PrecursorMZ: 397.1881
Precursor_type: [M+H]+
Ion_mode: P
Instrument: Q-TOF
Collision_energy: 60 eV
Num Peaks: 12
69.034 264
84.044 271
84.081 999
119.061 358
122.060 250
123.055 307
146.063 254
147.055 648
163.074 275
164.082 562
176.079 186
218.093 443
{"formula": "C21H24N4O4", "groups": "amide, lactam, benzene ring", "smiles": "O=C(Nc1ccc(OCc2noc(C3CC3)n2)cc1)C1CC(=O)N(CC2CC2)C1"}
